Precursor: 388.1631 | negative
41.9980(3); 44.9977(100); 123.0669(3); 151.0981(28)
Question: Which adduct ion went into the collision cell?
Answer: [M+HCOO]-
Question: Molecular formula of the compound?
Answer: C17H21N5O3
Question: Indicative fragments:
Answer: 41.9980 = cyanate
Question: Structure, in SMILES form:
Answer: O1COc2ccc(C(=O)NCCNc3cc(NCC)nc(C)n3)cc21
Question: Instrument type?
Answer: Orbitrap ID-X
Question: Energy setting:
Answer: NCE 60%
